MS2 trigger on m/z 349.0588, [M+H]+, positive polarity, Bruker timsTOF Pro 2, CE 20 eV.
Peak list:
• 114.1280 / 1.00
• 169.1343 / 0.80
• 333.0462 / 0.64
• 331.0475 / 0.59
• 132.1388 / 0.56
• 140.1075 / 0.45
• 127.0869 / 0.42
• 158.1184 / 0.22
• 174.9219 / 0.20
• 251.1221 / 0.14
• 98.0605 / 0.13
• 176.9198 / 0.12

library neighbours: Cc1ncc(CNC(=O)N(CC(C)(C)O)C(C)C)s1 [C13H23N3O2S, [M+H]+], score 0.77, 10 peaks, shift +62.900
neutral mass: 348.0507
formula: C13H21BrN2O2S
precursor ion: C13H22BrN2O2S+
fragments: 331.0475 C13H20BrN2OS+, 169.1343 C9H17N2O+, 114.1280 C7H16N+
groups: alcohol; urea; thiophene; aryl bromide
name: 1-[(5-bromothiophen-2-yl)methyl]-3-(2-hydroxy-2-methylpropyl)-3-(propan-2-yl)urea
smiles: C(N(C(=O)NCc1ccc(Br)s1)C(C)C)C(C)(C)O
